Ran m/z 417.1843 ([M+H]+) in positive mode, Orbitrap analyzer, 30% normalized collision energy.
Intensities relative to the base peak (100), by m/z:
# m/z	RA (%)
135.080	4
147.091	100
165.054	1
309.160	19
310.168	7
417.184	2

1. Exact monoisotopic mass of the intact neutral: 416.1770
2. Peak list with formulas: 310.168 C19H22N2O2+, 309.160 C19H21N2O2+, 147.091 C9H11N2+, 135.080 C9H11O+
3. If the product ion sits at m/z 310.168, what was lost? C3H7O2S
4. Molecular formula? C22H28N2O4S
5. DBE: 10
6. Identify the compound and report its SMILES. CCCS(=O)(=O)N1CCCc2cc(NC(=O)Cc3ccc(OCC)cc3)ccc21
7. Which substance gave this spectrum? 2-(4-ethoxyphenyl)-N-[1-(propane-1-sulfonyl)-1,2,3,4-tetrahydroquinolin-6-yl]acetamide
